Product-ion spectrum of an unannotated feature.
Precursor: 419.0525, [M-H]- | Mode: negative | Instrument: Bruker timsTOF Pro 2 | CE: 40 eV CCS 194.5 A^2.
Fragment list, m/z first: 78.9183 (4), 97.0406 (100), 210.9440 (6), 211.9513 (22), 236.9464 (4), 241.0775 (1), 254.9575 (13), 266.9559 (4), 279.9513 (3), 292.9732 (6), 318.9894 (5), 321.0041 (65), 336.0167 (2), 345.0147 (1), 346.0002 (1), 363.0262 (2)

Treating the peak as [M-H]- leaves a neutral of 419.0525 + 1.0073 = 420.0598 Da.
Allowing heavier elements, C18H18BrFN4O2 fits at +0.1 ppm (RDBE 11).
The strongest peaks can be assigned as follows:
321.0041 C14H11BrFN2O-, loss of C4H6N2O
292.9732 C12H7BrFN2O-, loss of C6H10N2O
254.9575 C9H5BrFN2O-, loss of C9H12N2O
211.9513 C8H4BrFN-, loss of C10H13N3O2
210.9440 C8H3BrFN-, loss of C10H14N3O2
97.0406 C4H5N2O-, loss of C14H12BrFN2O
78.9183 Br-, loss of C18H17FN4O2; bromide
Structural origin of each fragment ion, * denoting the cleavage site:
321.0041 *C1CCCCN1C(=O)c1cc2c(F)cc(Br)cc2[nH]1
292.9732 *CCCN(*)C(=O)c1cc2c(F)cc(Br)cc2[nH]1
254.9575 *N(*)C(=O)c1cc2c(F)cc(Br)cc2[nH]1
211.9513 *c1cc2c(F)cc(Br)cc2[nH]1
Solution: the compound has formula C18H18BrFN4O2 and SMILES CCc1nc(C2CCCCN2C(=O)c2cc3c(F)cc(Br)cc3[nH]2)no1.
